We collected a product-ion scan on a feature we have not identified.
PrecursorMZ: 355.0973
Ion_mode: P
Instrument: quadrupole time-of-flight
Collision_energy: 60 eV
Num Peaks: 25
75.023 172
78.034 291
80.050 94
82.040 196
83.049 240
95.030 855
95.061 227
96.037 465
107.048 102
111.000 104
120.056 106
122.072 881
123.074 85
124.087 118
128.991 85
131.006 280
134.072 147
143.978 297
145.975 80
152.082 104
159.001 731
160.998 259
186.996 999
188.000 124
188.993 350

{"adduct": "[M+H]+", "neutral_mass": "354.0895", "fragments": "186.996 C8H5ClFO2+; 159.001 C7H5ClFO+; 96.037 C6H5F+; 95.030 C6H4F+; 78.034 C5H4N+", "formula": "C15H16ClFN4O3", "groups": "amide, methoxy, benzene ring, aryl fluoride, aryl chloride", "smiles": "c1n[nH]c(C2OCCC2CNC(=O)c2cc(OC)cc(Cl)c2F)n1", "name": "3-chloro-2-fluoro-5-methoxy-N-{[(2S,3S)-2-(1H-1,2,4-triazol-5-yl)oxolan-3-yl]methyl}benzamide"}
